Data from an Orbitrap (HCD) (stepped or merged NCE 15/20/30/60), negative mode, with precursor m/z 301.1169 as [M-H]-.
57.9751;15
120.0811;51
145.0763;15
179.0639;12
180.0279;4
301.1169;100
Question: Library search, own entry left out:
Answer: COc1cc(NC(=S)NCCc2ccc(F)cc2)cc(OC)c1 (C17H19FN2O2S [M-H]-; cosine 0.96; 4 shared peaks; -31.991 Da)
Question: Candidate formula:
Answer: C17H19FN2S
Question: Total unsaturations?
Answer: 9
Question: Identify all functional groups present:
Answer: aniline nitrogen, benzene ring, aryl fluoride
Question: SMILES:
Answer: Cc1ccc(C)c(NC(=S)NCCc2ccc(F)cc2)c1
Question: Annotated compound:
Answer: 1-(2,5-dimethylphenyl)-3-[2-(4-fluorophenyl)ethyl]thiourea
